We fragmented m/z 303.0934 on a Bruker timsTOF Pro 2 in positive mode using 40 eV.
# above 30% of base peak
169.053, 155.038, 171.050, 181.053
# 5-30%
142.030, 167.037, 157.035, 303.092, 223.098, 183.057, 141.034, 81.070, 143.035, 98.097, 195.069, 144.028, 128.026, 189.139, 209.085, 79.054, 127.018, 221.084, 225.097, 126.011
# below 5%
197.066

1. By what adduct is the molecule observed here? [M+H]+
2. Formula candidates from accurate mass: C13H19ClN2O2S (+1.8 ppm), C9H17F2N2O5P (+6.0 ppm), C14H14N4O2S (+7.9 ppm); 55 CHNOPSFCl formulas within 10 ppm
3. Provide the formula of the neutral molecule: C13H19ClN2O2S
4. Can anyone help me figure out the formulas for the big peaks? 223.098 C12H16ClN2+, 181.053 C9H10ClN2+, 169.053 C8H10ClN2+, 167.037 C8H8ClN2+, 155.038 C7H8ClN2+
5. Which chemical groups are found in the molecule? sulfone; pyridine; piperidine; aryl chloride
6. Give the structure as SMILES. Cc1ccnc(N2CCCC(CS(C)(=O)=O)C2)c1Cl
